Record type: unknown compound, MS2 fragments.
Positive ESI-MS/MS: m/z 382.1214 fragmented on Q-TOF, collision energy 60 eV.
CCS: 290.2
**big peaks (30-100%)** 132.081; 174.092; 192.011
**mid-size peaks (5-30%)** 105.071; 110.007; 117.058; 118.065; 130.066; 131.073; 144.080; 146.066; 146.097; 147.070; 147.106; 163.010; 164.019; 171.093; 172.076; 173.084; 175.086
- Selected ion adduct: [M+H]+
- Candidate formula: C20H19N3O3S
- Structural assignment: Cc1oc(-c2cccs2)nc1C(=O)NC(C)c1ccc2c(c1)CCC(=O)N2
- Substance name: 5-methyl-N-[1-(2-oxo-1,2,3,4-tetrahydroquinolin-6-yl)ethyl]-2-(thiophen-2-yl)-1,3-oxazole-4-carboxamide
